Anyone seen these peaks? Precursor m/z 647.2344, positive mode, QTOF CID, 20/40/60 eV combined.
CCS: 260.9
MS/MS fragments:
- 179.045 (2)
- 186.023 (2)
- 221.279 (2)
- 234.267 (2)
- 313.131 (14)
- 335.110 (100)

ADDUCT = [2M+Na]+
FORMULA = C16H16N4O3
PRECURSOR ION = C32H32N8NaO6+
SMILES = O=C(Nc1cccc2[nH]cnc12)c1coc(C2CCOCC2)n1
NAME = N-(1H-1,3-benzodiazol-4-yl)-2-(oxan-4-yl)-1,3-oxazole-4-carboxamide
